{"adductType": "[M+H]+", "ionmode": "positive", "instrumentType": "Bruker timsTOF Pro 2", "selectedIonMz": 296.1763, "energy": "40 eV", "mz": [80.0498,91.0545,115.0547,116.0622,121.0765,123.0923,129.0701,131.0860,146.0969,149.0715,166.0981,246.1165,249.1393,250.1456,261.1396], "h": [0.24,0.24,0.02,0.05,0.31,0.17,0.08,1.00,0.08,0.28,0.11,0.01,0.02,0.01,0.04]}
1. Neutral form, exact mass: 295.1685
2. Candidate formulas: C10H23ClFN7 (+0.9 ppm), C18H21N3O (+1.9 ppm), C8H22FN9S (-4.3 ppm), C12H23F2N3O3 (-5.8 ppm), C14H27ClFNO2 (-8.2 ppm); 16 CHNOPSFCl formulas within 10 ppm
3. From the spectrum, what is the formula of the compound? C18H21N3O
4. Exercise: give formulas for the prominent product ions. 149.0715 C8H9N2O+; 131.0860 C10H11+; 121.0765 C7H9N2+; 91.0545 C7H7+; 80.0498 C5H6N+
5. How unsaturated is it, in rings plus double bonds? 10
6. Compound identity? 3,5,6-trimethyl-N-(1,2,3,4-tetrahydronaphthalen-1-yl)pyrazine-2-carboxamide
7. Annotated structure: Cc1nc(C)c(C(=O)NC2CCCc3ccccc32)nc1C
